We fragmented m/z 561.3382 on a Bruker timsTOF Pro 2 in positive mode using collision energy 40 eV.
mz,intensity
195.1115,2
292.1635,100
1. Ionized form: [2M+Na]+
2. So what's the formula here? C13H23N3O3
3. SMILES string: CN1CC(NC(=O)NCC2CCC(C)(C)O2)CC1=O
